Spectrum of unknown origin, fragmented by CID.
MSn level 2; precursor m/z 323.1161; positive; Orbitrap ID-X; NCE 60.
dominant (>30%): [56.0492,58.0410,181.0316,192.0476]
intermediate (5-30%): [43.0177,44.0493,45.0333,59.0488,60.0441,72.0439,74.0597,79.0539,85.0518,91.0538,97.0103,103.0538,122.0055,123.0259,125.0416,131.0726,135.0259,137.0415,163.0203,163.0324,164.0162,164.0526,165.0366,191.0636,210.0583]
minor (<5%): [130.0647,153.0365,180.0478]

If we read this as [M+H]+, the neutral should be 323.1161 - 1.0073 = 322.1088 Da.
Searched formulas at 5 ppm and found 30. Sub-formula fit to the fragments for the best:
C14H18N4O3S -3.5 ppm, 100%
C12H17F3N4OS +4.1 ppm, 91%
C10H14N10OS +4.8 ppm, 91%
Record: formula C14H18N4O3S; mass accuracy -3.5 ppm; RDBE 8; chosen by fragment support.
Which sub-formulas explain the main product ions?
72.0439 C3H6NO+, loss of C11H13N3O2S
60.0441 C2H6NO+, loss of C12H13N3O2S
56.0492 C3H6N+, loss of C11H13N3O3S
45.0333 C2H5O+, loss of C12H14N4O2S
44.0493 C2H6N+, loss of C12H13N3O3S
Structure: COCCNC(=O)Cn1nnc2sc3c(c2c1=O)CCCC3 (C14H18N4O3S).
